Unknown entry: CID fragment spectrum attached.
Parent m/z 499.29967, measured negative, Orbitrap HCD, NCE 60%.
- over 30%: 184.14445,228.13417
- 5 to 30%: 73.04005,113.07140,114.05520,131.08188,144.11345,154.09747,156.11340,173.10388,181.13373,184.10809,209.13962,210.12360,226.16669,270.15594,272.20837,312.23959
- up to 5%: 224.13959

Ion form [M-H]-; neutral M computed as 499.29967 + 1.0073 = 500.3069.
Formula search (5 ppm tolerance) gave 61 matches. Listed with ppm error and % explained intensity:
C19H42F2N8O3S +0.2 ppm, 100%
C21H40N8O6 -0.3 ppm, 100%
C20H46FN6O3PS -0.9 ppm, 98%
C22H41FN8O2S +2.4 ppm, 100%
Fragment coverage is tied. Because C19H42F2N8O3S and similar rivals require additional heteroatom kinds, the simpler C21H40N8O6 is chosen (-0.3 ppm; RDBE 6).
Main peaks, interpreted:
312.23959 C15H30N5O2-, loss of C6H9N3O4
272.20837 C12H26N5O2-, loss of C9H13N3O4
270.15594 C11H20N5O3-, loss of C10H19N3O3
226.16669 C10H20N5O-, loss of C11H19N3O5
224.13959 C11H18N3O2-, loss of C10H21N5O4
173.10388 C6H13N4O2-, loss of C15H26N4O4
113.07140 C5H9N2O-, loss of C16H30N6O5
73.04005 C2H5N2O-, loss of C19H34N6O5
Substructures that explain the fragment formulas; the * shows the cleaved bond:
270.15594 *N1CCCC1C(=O)NC(CCCN=C(N)N)C(=O)O
226.16669 *C(CCCN=C(N)N)NC(=O)C1CCCN1*
173.10388 *NC(CCCN=C(N)N)C(=O)O
113.07140 *NC(=O)C1CCCN1*
The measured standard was Tuftsin (C21H40N8O6), SMILES CC(O)C(N)C(=O)NC(CCCCN)C(=O)N1CCCC1C(=O)NC(CCCN=C(N)N)C(=O)O.
Chemical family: Organic Polymers / Polypeptides
